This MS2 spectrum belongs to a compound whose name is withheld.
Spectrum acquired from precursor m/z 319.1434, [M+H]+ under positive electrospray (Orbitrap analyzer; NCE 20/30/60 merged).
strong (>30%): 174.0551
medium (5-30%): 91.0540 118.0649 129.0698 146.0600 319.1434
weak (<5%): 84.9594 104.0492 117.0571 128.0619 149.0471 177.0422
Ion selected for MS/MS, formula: C20H19N2O2+
Main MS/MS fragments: 174.0551 C10H8NO2+, 146.0600 C9H8NO+, 129.0698 C10H9+, 128.0619 C10H8+, 118.0649 C8H8N+, 117.0571 C8H7N+, 104.0492 C7H6N+
Loss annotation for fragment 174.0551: C10H11N
Assigned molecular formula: C20H18N2O2
Q: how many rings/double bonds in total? 13
Groups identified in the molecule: amide; methoxy; benzene ring; indole
Best-matching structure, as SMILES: COc1c(C(=O)N2CC=C(c3ccccc3)C2)[nH]c2ccccc12
